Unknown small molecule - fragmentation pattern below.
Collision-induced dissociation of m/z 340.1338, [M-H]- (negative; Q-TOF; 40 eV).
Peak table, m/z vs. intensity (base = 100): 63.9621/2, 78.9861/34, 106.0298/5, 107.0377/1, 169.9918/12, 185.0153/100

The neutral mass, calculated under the [M-H]- assumption, is 340.1338 + 1.0073 = 341.1411 Da.
Within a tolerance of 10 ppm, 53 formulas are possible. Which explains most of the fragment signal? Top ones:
C15H23N3O4S +0.4 ppm, 100%
C18H20ClN5 +1.0 ppm, 77%
C10H24ClN7O2S +2.9 ppm, 97%
C9H24N7O3PS +3.5 ppm, 100%
Fragment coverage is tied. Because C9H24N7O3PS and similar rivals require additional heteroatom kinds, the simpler C15H23N3O4S is chosen (+0.4 ppm; RDBE 6).
My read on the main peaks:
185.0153 C7H7NO3S-, loss of C8H15N2O
169.9918 C6H4NO3S-, loss of C9H18N2O
106.0298 C6H4NO-, loss of C9H18N2O3S
78.9861 CH3O2S-, loss of C14H19N3O2
Substructure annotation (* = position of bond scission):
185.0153 *Oc1ccc(NS(C)(=O)=O)cc1
169.9918 *Oc1ccc(NS(*)(=O)=O)cc1
106.0298 *Nc1ccc(O*)cc1
78.9861 *S(C)(=O)=O
Final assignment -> 3-cyclopentyl-1-[2-(4-methanesulfonamidophenoxy)ethyl]urea, C15H23N3O4S, CS(=O)(=O)Nc1ccc(OCCNC(=O)NC2CCCC2)cc1
